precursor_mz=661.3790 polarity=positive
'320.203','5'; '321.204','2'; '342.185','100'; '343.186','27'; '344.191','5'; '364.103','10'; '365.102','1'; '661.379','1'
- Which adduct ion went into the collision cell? [2M+Na]+
- Write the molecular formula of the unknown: C19H26FNO2
- Which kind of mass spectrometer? Bruker timsTOF Pro 2
- CE: stepped 20/40/60 eV
- Collision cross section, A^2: 247.0
